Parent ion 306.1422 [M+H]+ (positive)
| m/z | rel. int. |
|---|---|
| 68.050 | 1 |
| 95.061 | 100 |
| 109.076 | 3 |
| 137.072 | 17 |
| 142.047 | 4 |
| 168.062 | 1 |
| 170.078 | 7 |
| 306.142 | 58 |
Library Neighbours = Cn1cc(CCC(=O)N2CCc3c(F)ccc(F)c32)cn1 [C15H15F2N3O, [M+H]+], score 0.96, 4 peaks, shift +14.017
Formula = C16H17F2N3O
Precursor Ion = C16H18F2N3O+
Fragments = 170.078 C9H10F2N+; 142.047 C7H6F2N+; 137.072 C7H9N2O+; 95.061 C5H7N2+
Smiles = Cn1cc(CCC(=O)N2CCCc3cc(F)cc(F)c32)cn1
Instrument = Bruker timsTOF Pro 2
Collision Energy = stepped 20/40/60 eV
Ccs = 174.3
